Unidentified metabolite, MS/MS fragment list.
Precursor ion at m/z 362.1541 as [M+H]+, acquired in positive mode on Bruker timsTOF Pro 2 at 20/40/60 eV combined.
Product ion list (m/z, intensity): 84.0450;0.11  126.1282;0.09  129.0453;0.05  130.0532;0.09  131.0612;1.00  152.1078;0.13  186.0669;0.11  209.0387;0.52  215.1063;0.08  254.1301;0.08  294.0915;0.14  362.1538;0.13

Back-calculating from [M+H]+, 362.1541 - 1.0073 yields a neutral mass of 361.1468 Da.
With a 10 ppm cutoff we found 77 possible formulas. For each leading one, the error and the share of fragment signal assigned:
C16H17F2N7O +1.5 ppm, 94%
C18H23N3O3S +2.2 ppm, 100%
C13H24ClN7OS +4.6 ppm, 93%
C12H24N7O2PS +5.1 ppm, 96%
Top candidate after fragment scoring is C18H23N3O3S at +2.2 ppm with RDBE 9.
So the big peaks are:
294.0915 C13H16N3O3S+, loss of C5H8
254.1301 C15H16N3O+, loss of C3H8O2S
152.1078 C9H14NO+, loss of C9H10N2O2S
131.0612 C8H7N2+, loss of C10H17NO3S
130.0532 C8H6N2+, loss of C10H18NO3S
126.1282 C8H16N+, loss of C10H8N2O3S
84.0450 C4H6NO+, loss of C14H18N2O2S
Matched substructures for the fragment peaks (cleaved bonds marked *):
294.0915 *N(C(=O)CN(c1ccc(C#N)cc1)S(C)(=O)=O)C1CC1
152.1078 *C(=O)N(C1CCCC1)C1CC1
131.0612 *CN(*)c1ccc(C#N)cc1
130.0532 *CN(*)c1ccc(C#N)cc1
Our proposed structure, CS(=O)(=O)N(CC(=O)N(C1CCCC1)C1CC1)c1ccc(C#N)cc1, matches the formula C18H23N3O3S.
